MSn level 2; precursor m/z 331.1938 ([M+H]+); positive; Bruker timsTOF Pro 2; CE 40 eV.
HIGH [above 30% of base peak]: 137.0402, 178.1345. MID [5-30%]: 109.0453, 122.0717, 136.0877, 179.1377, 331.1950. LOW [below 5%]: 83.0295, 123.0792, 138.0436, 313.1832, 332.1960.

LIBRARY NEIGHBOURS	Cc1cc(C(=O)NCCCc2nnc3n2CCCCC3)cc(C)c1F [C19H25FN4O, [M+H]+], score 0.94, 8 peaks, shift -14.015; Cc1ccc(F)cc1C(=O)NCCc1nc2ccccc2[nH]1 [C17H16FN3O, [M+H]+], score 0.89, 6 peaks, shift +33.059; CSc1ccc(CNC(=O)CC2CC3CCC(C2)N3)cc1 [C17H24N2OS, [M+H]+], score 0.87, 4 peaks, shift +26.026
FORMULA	C18H23FN4O
FRAGMENTS	137.0402 C8H6FO+, 122.0717 C6H8N3+, 109.0453 C7H6F+
DIAGNOSTIC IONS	109.0453 = fluorobenzyl
GROUPS	amide, benzene ring, aryl fluoride
SMILES	Cc1ccc(C(=O)NCCCc2nnc3n2CCCCC3)cc1F
